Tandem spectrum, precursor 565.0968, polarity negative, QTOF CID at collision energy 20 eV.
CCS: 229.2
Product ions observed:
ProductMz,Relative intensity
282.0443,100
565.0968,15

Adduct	[2M-H]-
Formula	C12H13NO5S
